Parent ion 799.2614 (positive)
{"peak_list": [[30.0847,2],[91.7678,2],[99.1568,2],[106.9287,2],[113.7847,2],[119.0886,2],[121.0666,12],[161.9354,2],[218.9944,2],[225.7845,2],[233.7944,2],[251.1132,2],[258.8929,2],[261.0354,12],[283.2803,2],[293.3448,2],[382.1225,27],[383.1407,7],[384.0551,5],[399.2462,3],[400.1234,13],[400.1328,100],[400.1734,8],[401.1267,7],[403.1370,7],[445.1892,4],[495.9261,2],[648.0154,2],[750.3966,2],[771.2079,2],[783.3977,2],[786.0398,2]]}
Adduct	[2M+H]+
Neutral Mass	399.1253
Formula	C20H21N3O4S
Fragments	400.1328 C20H22N3O4S+
Smiles	O=C(Nc1ccc(S(=O)(=O)N2CC3CC4CC3C2C4O)cc1)c1ccccn1
Instrument	Bruker timsTOF Pro 2
Collision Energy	20/40/60 eV combined
Ccs	287.1
